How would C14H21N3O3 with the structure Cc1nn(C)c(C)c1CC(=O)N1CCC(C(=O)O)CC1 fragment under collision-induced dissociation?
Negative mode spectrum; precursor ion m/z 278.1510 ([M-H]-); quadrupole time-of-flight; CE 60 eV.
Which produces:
96.046 2
107.062 100
108.047 2
120.069 2
121.073 2
128.071 43
134.047 12
135.056 9
149.072 4
163.085 3
CCS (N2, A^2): 171.0
